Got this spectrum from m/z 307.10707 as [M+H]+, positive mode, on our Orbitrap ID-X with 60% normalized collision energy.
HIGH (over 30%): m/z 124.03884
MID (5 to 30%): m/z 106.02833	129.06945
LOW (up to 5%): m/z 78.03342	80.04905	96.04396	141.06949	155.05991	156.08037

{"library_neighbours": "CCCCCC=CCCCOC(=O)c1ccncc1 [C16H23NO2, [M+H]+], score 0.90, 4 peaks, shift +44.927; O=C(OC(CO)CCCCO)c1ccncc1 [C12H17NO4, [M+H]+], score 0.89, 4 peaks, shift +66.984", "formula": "C18H14N2O3", "precursor_ion": "C18H15N2O3+", "fragments": "129.06945 C10H9+, 124.03884 C6H6NO2+, 106.02833 C6H4NO+", "smiles": "O=C(COC(=O)c1cccnc1)Nc1ccc2ccccc2c1"}
